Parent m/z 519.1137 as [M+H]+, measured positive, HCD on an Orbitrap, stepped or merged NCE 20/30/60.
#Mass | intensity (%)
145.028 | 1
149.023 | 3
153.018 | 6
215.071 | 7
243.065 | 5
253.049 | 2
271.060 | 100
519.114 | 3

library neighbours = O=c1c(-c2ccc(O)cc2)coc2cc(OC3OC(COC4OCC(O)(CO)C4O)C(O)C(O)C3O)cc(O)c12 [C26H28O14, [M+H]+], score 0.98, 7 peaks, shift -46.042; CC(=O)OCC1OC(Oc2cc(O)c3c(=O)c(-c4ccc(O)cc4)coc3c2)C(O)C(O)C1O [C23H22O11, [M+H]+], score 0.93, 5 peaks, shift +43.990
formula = C24H22O13
np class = Shikimates and Phenylpropanoids / Isoflavonoids / Isoflavones
groups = carboxylic acid, ester, phenol, alcohol, glycoside, benzene ring
smiles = O=C(O)CC(=O)OCC1OC(Oc2cc(O)c3c(=O)c(-c4ccc(O)cc4)coc3c2)C(O)C(O)C1O
name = Malonylgenistin
